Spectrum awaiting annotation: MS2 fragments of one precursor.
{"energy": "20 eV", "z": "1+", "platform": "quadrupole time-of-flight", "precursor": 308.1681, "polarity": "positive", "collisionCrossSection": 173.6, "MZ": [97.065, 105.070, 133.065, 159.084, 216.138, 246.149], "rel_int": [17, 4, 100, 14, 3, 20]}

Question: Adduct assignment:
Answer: [M+H]+
Question: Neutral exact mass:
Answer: 307.1606
Question: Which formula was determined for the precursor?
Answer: C17H26NO2S+
Question: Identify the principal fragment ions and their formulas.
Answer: 246.149 C15H20NO2+, 159.084 C8H15OS+, 133.065 C9H9O+, 105.070 C8H9+, 97.065 C6H9O+
Question: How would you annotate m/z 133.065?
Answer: C9H9O+
Question: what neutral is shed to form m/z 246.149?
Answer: C2H6S
Question: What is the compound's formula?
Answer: C17H25NO2S
Question: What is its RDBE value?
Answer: 6
Question: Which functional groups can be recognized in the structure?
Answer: amide; thioether; benzene ring
Question: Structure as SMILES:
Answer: CCSC1(CNC(=O)c2c(C)cccc2C)CCOCC1
